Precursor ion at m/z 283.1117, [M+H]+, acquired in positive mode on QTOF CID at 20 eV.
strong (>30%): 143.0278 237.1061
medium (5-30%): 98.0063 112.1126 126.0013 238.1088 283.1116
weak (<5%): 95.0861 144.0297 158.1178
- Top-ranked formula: C13H18N2O3S
- Substructure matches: carboxylic acid; amide; thiazole
- Canonical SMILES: O=C(Cc1cscn1)NC(C(=O)O)C1CCCCC1
